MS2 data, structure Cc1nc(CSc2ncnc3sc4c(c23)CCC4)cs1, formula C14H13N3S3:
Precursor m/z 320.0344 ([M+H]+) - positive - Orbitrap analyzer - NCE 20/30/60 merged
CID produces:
+++, 30-100%: 70.9946; 112.0211; 320.0344
++, 5-30%: 44.9792
+, 0-5%: 207.0044
